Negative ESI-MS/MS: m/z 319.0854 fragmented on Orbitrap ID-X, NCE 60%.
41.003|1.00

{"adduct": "[M-H]-", "formula": "C16H17ClN2O3", "rdbe": "9", "groups": "amide, benzene ring, aryl chloride", "smiles": "O1CCC(C)(NC(=O)c2cc(-c3cccc(Cl)c3)no2)CC1"}
